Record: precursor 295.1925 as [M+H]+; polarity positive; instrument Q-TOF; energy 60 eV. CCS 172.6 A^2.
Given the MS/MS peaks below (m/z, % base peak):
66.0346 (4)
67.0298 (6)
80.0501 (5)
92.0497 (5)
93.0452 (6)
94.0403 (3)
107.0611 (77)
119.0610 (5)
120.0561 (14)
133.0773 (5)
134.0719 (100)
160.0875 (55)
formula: C18H22N4
smiles: CCc1cccc(C)c1NCc1cn2c(C)cc(C)nc2n1
